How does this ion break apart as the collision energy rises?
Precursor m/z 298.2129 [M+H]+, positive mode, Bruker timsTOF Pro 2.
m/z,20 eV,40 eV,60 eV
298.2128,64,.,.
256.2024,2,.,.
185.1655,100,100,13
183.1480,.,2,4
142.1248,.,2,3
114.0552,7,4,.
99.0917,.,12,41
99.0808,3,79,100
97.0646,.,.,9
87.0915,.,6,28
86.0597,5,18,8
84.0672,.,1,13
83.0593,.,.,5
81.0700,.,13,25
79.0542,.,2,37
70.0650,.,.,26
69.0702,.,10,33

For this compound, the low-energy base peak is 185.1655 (C10H21N2O+) and the high-energy base peak is 99.0808 (C6H11O+).
Q: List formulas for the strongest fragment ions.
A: 185.1655 C10H21N2O+; 99.0917 C5H11N2+; 99.0808 C6H11O+; 87.0915 C4H11N2+; 86.0597 C4H8NO+; 84.0672 C4H8N2+; 81.0700 C6H9+; 79.0542 C6H7+
Q: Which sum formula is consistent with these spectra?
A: C15H27N3O3
Q: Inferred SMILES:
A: CC(=O)NC(C)C(=O)N1CCN(CC2CCOCC2)CC1
